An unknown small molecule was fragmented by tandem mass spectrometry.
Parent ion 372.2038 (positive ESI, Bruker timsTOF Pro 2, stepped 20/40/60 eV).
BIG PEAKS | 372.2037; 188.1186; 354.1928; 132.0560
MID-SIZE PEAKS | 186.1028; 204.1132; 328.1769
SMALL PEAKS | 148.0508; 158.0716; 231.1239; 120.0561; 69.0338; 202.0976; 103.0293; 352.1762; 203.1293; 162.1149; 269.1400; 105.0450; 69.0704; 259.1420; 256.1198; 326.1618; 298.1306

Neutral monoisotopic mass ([M+H]+): 372.2038 - 1.0073 = 371.1965 Da
Even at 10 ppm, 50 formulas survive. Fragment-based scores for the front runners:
C19H25N5O3 +2.1 ppm, 99%
C17H30N3O4P -2.3 ppm, 92%
C13H26N9O2P +4.9 ppm, 99%
C14H23F2N9O -7.6 ppm, 98%
Candidate C19H25N5O3 preferred (+2.1 ppm, RDBE 10); candidates such as C13H26N9O2P achieve the same coverage only with more heteroatom kinds.
Fragment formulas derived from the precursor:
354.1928 C19H24N5O2+, loss of water (H2O)
328.1769 C17H22N5O2+, loss of C2H4O
231.1239 C12H15N4O+, loss of C7H11NO2
158.0716 C9H8N3+, loss of C10H18N2O3
148.0508 C7H6N3O+, loss of C12H20N2O2
120.0561 C6H6N3+, loss of C13H20N2O3
69.0338 C4H5O+, loss of C15H21N5O2
Interpreted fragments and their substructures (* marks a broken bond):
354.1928 *C(C)C(NC(=O)C1CC1)c1nc(-c2ccnc(N3CCCCC3)c2)no1
328.1769 *C(NC(=O)C1CC1)c1nc(-c2ccnc(N3CCCCC3)c2)no1
231.1239 *c1nc(-c2ccnc(N3CCCCC3)c2)no1
148.0508 *c1cc(-c2noc(*)n2)ccn1
Here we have N-(2-hydroxy-1-{3-[2-(piperidin-1-yl)pyridin-4-yl]-1,2,4-oxadiazol-5-yl}propyl)cyclopropanecarboxamide, C19H25N5O3, whose SMILES is CC(O)C(NC(=O)C1CC1)c1nc(-c2ccnc(N3CCCCC3)c2)no1.
